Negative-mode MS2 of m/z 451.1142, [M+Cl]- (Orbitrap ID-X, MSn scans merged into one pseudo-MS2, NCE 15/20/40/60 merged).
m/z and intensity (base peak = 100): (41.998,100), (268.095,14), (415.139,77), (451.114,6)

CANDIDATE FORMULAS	C18H28N2O5S2 (+2.0 ppm), C21H19F3N4O2 (-2.9 ppm), C13H21ClF4N8O (-3.6 ppm), C12H29N6O4PS2 (+4.5 ppm), C9H25ClF3N8O3P (+4.8 ppm); 89 CHNOPSFCl formulas within 5 ppm
FORMULA	C21H19F3N4O2
FRAGMENTS	415.139 C21H18F3N4O2-; 268.095 C14H13F3NO-; 41.998 CNO-
RDBE	13
GROUPS	amide; benzene ring; pyridine; trifluoromethyl
SMILES	O=C(NC1(c2nc(-c3ccncc3)no2)CCCCC1)c1ccc(C(F)(F)F)cc1
